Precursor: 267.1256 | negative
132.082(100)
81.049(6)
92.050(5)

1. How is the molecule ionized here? [M-H]-
2. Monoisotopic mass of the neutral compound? 268.1324
3. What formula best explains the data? C15H16N4O
4. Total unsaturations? 10
5. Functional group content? amide; nitrile; benzene ring; pyrazole
6. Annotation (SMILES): Cn1cc(C(=O)Nc2ccc(C(C)(C)C#N)cc2)cn1
7. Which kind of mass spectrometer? Bruker timsTOF Pro 2
8. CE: 60 eV
9. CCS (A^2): 173.4
